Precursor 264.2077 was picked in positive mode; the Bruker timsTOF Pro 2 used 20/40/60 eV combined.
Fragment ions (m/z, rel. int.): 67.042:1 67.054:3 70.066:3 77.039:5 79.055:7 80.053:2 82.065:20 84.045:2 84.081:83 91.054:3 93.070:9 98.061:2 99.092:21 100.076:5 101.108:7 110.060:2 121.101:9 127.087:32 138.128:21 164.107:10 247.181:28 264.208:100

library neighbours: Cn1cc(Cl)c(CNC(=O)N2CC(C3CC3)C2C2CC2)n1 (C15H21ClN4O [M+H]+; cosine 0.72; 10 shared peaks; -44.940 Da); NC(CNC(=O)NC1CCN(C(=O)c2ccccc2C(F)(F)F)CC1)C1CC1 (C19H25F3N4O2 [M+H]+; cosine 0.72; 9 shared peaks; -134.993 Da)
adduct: [M+H]+
formula: C15H25N3O
precursor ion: C15H26N3O+
fragments: 247.181 C15H23N2O+; 127.087 C6H11N2O+; 84.081 C5H10N+
smiles: C1C2C=CC(CC2)C1CNC(=O)N1CCCC(N)C1
